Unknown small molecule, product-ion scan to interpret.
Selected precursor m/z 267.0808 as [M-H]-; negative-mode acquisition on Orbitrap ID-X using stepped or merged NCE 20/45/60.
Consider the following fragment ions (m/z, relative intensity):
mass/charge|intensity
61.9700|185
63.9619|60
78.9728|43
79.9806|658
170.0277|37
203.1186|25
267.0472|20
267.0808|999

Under [M-H]-, neutral M equals 267.0808 + 1.0073 = 268.0881 Da.
Of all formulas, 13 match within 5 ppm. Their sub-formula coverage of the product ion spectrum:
C12H16N2O3S -0.3 ppm, 100%
C7H17ClN6OS +2.9 ppm, 22%
C13H9FN6 +3.0 ppm, 4%
C9H17FN2O4S -4.6 ppm, 98%
C12H16N2O3S (-0.3 ppm, RDBE 6) gives the best fit to the product ions.
Top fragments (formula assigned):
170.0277 C7H8NO2S-, loss of C5H7NO
79.9806 H2NO2S-, loss of C12H13NO
78.9728 HNO2S-, loss of C12H14NO
63.9619 O2S-, loss of C12H15N2O
61.9700 NOS-, loss of C12H15NO2
Fragment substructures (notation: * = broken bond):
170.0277 *c1cc(C)ccc1S(N)(=O)=O
79.9806 *S(N)(=O)=O
78.9728 *S(N)(=O)=O
Taken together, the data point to Cc1ccc(S(N)(=O)=O)c(C(=O)NCC2CC2)c1 (C12H16N2O3S).
